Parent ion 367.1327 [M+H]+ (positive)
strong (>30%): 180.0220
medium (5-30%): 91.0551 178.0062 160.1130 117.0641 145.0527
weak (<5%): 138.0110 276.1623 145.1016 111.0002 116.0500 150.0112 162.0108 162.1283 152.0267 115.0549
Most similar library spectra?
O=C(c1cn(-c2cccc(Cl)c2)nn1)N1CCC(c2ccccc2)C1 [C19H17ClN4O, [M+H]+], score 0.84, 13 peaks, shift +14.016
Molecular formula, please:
C20H19ClN4O
Precursor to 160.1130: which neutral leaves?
C9H6ClN3O
What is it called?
1-[1-(3-chlorophenyl)-1H-1,2,3-triazole-4-carbonyl]-4-phenylpiperidine
Annotated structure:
O=C(c1cn(-c2cccc(Cl)c2)nn1)N1CCC(c2ccccc2)CC1
MS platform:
Bruker timsTOF Pro 2
Energy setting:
40 eV
Collision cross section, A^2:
194.7
